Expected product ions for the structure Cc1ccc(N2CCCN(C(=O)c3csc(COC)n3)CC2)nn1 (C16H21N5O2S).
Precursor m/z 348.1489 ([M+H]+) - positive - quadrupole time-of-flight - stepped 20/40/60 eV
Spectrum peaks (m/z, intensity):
       M/Z        int
=====================
    98.007         37
   122.072        113
   126.002         43
   136.088         41
   141.025         24
   148.088         43
   150.103        187
   155.028         26
   156.012        640
   158.009         35
   167.028         23
   181.044         59
   185.038         55
   213.070         83
   316.123         22
   348.150        999
Ion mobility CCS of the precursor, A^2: 173.7
